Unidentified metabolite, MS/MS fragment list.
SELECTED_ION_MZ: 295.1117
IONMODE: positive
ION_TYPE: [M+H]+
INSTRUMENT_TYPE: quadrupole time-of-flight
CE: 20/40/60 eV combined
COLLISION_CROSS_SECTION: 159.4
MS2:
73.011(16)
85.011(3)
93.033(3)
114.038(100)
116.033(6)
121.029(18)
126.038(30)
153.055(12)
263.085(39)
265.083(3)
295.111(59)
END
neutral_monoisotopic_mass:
294.1038
What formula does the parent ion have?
C14H19N2O3S+
Write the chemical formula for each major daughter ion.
263.085 C13H15N2O2S+; 153.055 C8H9O3+; 126.038 C6H8NS+; 121.029 C7H5O2+; 114.038 C5H8NS+
The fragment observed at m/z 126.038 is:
C6H8NS+
Precursor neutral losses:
CH4O (methanol) to 263.085
Neutral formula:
C14H18N2O3S
Rings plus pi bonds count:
7
Functional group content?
ester; methoxy; secondary amine; furan; thiazole
Which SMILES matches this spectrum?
COC(=O)c1cc(CNCc2sc(C)nc2C)oc1C
